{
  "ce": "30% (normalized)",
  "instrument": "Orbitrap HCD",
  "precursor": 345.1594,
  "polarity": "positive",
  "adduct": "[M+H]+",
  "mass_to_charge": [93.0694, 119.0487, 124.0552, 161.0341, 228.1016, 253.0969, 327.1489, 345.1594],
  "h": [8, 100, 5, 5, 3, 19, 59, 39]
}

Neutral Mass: 344.1525
Formula: C22H20N2O2
Precursor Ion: C22H21N2O2+
Fragments: 327.1489 C22H19N2O+, 253.0969 C15H13N2O2+, 119.0487 C8H7O+
Neutral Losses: H2O (water) to 327.1489
Rdbe: 14
Smiles: N(C(=O)c1ccc(C)cc1)c1cccc(NC(=O)c2ccc(C)cc2)c1
